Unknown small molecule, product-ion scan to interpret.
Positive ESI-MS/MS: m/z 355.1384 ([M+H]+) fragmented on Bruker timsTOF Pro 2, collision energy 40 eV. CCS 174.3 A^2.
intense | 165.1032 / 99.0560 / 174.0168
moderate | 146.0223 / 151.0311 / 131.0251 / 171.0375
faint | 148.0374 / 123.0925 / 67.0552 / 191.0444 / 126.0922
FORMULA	C16H17F3N4O2
SMILES	Cc1nnc(CC2CCC(NC(=O)c3ccncc3C(F)(F)F)C2)o1
